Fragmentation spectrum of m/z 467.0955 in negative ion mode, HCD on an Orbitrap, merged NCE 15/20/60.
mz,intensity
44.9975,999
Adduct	[M+HCOO]-
Candidate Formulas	C15H18F4N6S2 (+0.6 ppm), C19H22N2O5S2 (+0.7 ppm), C12H28ClN4O4PS2 (-1.2 ppm), C24H19FO4S (-3.6 ppm), C14H23ClF4N4S2 (-3.7 ppm); 130 CHNOPSFCl formulas within 5 ppm
Formula	C19H22N2O5S2
Fragments	44.9975 CHO2-
Rdbe	10
Name	methyl 3-[(4-carbamoylpiperidin-1-yl)sulfonyl]-4-(4-methylphenyl)thiophene-2-carboxylate
Smiles	COC(=O)c1scc(-c2ccc(C)cc2)c1S(=O)(=O)N1CCC(C(N)=O)CC1
